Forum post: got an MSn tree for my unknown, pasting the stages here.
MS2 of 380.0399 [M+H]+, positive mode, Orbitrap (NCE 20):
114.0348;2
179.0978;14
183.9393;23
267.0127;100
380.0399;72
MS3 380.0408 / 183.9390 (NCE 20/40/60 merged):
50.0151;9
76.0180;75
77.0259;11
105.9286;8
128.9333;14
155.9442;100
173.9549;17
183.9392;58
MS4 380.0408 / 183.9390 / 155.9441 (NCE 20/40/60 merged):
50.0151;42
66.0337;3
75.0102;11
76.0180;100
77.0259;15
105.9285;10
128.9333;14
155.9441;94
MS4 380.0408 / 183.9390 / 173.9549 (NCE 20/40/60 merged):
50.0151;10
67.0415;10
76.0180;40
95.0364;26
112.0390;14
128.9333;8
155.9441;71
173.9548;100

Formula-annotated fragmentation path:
C16H16BrFN3O2+, minus C10H13FN2O gives C6H3BrNO+, minus CO gives C5H3BrN+
Determine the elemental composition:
C16H15BrFN3O2
Can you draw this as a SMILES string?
c1ncc(C(=O)N2CCC(COc3ccc(F)cn3)C2)cc1Br
